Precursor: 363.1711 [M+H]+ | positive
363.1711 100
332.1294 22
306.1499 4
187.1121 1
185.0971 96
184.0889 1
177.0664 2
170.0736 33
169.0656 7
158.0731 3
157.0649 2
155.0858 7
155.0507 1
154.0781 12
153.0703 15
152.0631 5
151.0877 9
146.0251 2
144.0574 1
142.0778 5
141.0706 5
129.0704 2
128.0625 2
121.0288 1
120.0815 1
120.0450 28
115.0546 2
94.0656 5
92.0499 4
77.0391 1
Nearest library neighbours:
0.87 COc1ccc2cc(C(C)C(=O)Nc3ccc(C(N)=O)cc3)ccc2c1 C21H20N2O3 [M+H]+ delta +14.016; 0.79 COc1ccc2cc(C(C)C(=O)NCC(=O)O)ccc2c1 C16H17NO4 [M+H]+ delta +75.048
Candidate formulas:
C16H28Cl2N4O (-0.5 ppm), C22H22N2O3 (+2.2 ppm), C19H26N2O3S (-7.2 ppm), C15H29ClF2O5 (-9.2 ppm), C14H29F3N2OS2 (-9.7 ppm); 75 CHNOPSFCl formulas within 10 ppm
What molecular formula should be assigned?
C22H22N2O3
Resolved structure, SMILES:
CNC(=O)c1ccc(NC(=O)C(C)c2ccc3cc(OC)ccc3c2)cc1
Chemical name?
4-[2-(6-methoxynaphthalen-2-yl)propanamido]-N-methylbenzamide
Instrument:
Bruker timsTOF Pro 2
CE:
20/40/60 eV combined
CCS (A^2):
202.6
